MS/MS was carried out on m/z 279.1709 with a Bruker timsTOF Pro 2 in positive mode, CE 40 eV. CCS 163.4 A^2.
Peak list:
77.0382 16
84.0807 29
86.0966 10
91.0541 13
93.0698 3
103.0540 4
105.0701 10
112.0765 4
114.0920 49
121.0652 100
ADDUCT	[M+H]+
FORMULA	C15H22N2O3
NAME	4-ethyl-N-{[3-(hydroxymethyl)phenyl]methyl}morpholine-2-carboxamide
SMILES	CCN1CCOC(C(=O)NCc2cccc(CO)c2)C1
